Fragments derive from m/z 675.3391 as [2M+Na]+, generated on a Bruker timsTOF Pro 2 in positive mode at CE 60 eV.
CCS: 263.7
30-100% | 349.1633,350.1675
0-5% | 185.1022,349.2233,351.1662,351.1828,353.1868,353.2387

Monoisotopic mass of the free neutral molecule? 326.1743
Anyone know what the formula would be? C18H22N4O2
Which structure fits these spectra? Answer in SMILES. O=C(CCc1nc(C2CC2)no1)N1CCN(c2ccccc2)CC1
Chemical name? 3-(3-cyclopropyl-1,2,4-oxadiazol-5-yl)-1-(4-phenylpiperazin-1-yl)propan-1-one
